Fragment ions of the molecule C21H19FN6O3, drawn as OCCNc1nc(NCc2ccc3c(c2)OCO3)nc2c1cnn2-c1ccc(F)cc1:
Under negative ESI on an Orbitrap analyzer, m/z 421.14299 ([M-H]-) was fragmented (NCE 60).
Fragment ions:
mz: 175.04999,135.03537,65.01381,159.03513,146.02362,145.03952,201.05679,116.01323,215.07233,79.02940,147.05516,90.00895,134.03525,93.03375,121.02847,213.05662
rel_int: 1000,546,279,258,90,67,64,55,49,43,42,38,36,33,30,28
annotation: C7H5N5O-,-,-,-,-,-,-,-,-,-,C6H5N5-,-,-,-,-,-
